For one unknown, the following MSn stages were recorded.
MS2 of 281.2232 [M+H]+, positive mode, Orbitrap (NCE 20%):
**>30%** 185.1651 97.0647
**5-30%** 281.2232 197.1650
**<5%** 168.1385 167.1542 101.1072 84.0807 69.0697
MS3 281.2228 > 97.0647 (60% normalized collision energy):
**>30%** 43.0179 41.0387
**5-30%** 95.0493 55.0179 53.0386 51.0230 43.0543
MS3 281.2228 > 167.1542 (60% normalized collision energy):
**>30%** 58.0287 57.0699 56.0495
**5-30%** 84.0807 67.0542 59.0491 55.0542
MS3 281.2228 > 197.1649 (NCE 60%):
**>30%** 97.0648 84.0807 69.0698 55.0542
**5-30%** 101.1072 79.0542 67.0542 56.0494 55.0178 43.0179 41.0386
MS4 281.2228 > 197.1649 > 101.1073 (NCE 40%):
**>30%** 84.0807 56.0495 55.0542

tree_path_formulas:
C16H29N2O2+ -(C10H20N2O)-> C6H9O+
C16H29N2O2+ -(C6H10O2)-> C10H19N2+
C16H29N2O2+ -(C5H8O)-> C11H21N2O+ -(C6H8O)-> C5H13N2+
Which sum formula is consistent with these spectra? C16H28N2O2. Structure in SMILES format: CC(C)CC(=O)N1CCC(NC(=O)C2CC2(C)C)CC1.
